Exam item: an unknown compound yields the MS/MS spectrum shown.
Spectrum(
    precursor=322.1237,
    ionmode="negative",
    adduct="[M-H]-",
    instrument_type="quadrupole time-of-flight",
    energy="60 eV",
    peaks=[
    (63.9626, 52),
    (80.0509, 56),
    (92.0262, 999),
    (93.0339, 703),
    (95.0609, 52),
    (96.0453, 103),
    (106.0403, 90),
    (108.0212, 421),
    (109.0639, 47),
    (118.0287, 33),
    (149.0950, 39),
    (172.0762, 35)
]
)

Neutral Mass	323.1304
Precursor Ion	C15H20N3O3S-
Fragments	95.0609 C5H7N2-; 93.0339 C6H5O-; 92.0262 C4H2N3-; 80.0509 C5H6N-; 63.9626 O2S-
Formula	C15H21N3O3S
Rdbe	7
Groups	aniline nitrogen; sulfonamide; benzene ring; pyrazole
Smiles	Cc1n[nH]c(NS(=O)(=O)c2ccc(OCC(C)C)cc2)c1C
Name	N-(3,4-dimethyl-1H-pyrazol-5-yl)-4-(2-methylpropoxy)benzene-1-sulfonamide
